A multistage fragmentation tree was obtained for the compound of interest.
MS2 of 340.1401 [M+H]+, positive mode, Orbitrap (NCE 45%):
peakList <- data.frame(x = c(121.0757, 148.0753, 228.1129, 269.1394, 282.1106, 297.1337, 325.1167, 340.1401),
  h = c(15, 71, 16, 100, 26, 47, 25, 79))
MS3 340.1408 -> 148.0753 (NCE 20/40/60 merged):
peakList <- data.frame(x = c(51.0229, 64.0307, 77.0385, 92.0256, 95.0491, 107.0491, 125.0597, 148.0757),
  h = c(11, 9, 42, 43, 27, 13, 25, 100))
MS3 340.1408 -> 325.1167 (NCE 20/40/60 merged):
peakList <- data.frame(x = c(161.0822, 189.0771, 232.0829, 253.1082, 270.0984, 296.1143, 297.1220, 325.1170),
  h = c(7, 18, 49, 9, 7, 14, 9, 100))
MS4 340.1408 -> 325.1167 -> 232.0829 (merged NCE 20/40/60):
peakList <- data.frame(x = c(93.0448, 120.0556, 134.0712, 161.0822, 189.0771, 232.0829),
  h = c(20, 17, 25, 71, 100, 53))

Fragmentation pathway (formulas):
C17H18N5O3+ -(CH3)-> C16H15N5O3+ -(C6H5O)-> C10H10N5O2+
1. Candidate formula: C17H17N5O3
2. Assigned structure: COc1cccc(-n2c(C)c(C)n3c4c(=O)[nH]c(=O)n(C)c4nc23)c1
